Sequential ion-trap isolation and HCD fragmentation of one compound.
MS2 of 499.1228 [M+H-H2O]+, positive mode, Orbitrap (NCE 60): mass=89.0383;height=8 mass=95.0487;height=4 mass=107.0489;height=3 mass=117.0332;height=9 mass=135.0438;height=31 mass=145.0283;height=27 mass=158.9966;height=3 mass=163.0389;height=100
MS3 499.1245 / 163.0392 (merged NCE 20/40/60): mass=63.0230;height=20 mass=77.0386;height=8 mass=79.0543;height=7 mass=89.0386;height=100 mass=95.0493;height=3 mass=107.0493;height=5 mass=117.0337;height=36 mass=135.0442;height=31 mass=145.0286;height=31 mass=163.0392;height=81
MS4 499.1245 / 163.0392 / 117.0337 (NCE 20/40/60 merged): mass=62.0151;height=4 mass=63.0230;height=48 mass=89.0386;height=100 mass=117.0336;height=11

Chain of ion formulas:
C25H23O11+, minus C16H16O8 gives C9H7O3+, minus CH2O2 gives C8H5O+
Formula: C25H24O12
Np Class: Shikimates and Phenylpropanoids / Phenylpropanoids (C6-C3)
Smiles: O=C(C=Cc1ccc(O)c(O)c1)OC1CC(O)(C(=O)O)CC(OC(=O)C=Cc2ccc(O)c(O)c2)C1O
Name: Dicaffeoylquinic acid
Reported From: Ipomoea batatas, Solidago canadensis, Pyrus communis, among others
